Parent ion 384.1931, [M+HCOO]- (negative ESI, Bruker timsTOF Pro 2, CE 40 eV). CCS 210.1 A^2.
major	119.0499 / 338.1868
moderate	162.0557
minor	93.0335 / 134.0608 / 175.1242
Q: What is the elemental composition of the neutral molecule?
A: C20H25N3O2
Q: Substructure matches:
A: phenol; aniline nitrogen; urea; benzene ring; piperazine
Q: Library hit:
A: N-[(1R)-1-(3-hydroxyphenyl)ethyl]-4-(3-methylphenyl)piperazine-1-carboxamide
Q: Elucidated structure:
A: Cc1cccc(N2CCN(C(=O)NC(C)c3cccc(O)c3)CC2)c1
